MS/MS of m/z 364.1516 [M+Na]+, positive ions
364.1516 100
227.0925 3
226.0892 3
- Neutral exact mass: 341.1627
- Formula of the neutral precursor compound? C20H23NO4
- Precursor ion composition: C20H23NNaO4+
- Suggested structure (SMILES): COc1cccc(CNC(=O)COc2cccc3c2OC(C)(C)C3)c1
- Which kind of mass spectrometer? Orbitrap ID-X
- Energy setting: NCE 20
